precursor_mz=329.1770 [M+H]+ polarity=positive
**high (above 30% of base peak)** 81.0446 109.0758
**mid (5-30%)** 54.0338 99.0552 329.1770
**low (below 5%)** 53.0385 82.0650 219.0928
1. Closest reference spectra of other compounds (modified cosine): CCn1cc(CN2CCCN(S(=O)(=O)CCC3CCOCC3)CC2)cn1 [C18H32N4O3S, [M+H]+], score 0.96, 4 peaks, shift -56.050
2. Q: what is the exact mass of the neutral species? 328.1699
3. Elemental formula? C18H21FN4O
4. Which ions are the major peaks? 219.0928 C12H12FN2O+, 109.0758 C6H9N2+, 81.0446 C4H5N2+, 54.0338 C3H4N+, 53.0385 C4H5+
5. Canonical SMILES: CCn1nccc1CN1CCC(c2noc3cc(F)ccc23)CC1
6. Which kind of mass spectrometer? Orbitrap ID-X, MSn scans merged into one pseudo-MS2
7. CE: stepped or merged NCE 20/30/40/60
